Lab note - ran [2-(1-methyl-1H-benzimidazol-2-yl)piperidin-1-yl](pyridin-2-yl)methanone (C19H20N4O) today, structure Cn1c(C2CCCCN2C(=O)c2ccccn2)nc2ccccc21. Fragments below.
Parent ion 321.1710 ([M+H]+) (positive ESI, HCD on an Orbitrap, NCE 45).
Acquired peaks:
mz,intensity
96.0442,41
106.0287,5
124.0391,100
133.0758,22
145.0758,4
147.0915,6
157.0759,13
171.0916,9
175.0865,57
189.1021,58
199.1228,68
238.0972,5
242.1286,19
252.1130,15
303.1602,7
321.1706,18
